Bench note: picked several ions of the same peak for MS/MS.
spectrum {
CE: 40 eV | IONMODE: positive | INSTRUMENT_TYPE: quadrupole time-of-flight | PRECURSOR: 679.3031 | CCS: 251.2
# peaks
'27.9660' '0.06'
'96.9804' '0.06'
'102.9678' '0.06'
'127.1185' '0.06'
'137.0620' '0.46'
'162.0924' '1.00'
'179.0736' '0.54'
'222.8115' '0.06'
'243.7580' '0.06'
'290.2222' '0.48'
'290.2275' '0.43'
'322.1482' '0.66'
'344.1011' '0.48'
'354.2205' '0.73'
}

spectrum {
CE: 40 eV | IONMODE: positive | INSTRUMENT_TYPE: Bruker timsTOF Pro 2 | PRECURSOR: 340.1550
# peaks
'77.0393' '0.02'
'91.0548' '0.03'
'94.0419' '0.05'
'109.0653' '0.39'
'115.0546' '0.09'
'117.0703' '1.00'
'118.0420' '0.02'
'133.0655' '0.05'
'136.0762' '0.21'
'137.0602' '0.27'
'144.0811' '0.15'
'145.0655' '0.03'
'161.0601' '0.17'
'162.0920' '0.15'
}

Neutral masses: 339.1479 from 679.3031 as [2M+H]+; 339.1477 from 340.1550 as [M+H]+.
formula: C20H21NO4
fragments: from the [2M+H]+ precursor, 162.0924 C10H12NO+
smiles: COc1cccc(C(CC(=O)O)NC(=O)C2CCc3ccccc32)c1
